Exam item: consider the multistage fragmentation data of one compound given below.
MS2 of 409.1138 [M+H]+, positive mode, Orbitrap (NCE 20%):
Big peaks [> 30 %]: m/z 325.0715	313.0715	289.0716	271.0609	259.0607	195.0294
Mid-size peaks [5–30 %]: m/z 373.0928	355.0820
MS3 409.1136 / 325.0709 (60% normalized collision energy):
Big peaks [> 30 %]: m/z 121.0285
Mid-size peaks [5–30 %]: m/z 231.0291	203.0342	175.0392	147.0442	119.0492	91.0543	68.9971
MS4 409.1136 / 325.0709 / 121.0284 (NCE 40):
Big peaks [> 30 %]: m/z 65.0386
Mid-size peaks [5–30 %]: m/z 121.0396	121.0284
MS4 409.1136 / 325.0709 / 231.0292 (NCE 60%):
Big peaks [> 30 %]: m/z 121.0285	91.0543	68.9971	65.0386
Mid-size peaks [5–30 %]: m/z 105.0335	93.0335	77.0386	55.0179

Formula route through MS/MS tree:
C19H21O10+, minus CH8O4 gives C18H13O6+, minus C11H8O4 gives C7H5O2+
C19H21O10+, minus CH8O4 gives C18H13O6+, minus C6H6O gives C12H7O5+
Formula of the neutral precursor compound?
C19H20O10
Based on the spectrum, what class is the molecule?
Carbohydrates and carbohydrate conjugates
In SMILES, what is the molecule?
O=C(c1ccc(O)cc1)c1c(O)cc(O)c(C2OC(CO)C(O)C(O)C2O)c1O
Title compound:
Iriflophenone 3-C-glucoside
Literature-reported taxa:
Aquilaria sinensis
